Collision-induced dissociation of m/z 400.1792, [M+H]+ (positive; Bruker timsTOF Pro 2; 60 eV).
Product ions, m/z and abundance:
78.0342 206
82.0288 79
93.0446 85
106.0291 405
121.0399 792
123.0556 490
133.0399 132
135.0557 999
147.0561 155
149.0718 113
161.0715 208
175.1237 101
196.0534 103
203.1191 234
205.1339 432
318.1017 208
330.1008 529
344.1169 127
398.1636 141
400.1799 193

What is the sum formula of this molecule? C22H26ClN3O2
What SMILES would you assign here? c1cccc(Cl)c1C1CN(C(=O)c2ccc(N3CCCCCC3)nc2)CCO1
